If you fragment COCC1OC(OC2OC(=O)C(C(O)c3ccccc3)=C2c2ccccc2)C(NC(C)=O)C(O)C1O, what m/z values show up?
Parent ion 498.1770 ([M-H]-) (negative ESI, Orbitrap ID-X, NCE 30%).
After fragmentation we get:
Major, over 30%	100.040 [C4H6NO2-]	263.070 [C17H11O3-]
Moderate, 5 to 30%	59.013 [C2H3O2-]	101.039 [C8H5-]	191.086 [C15H11-]	207.080 [C15H11O-]	235.075 [C16H11O2-]
Minor, up to 5%	179.086 [C14H11-]	280.073 [C17H12O4-]
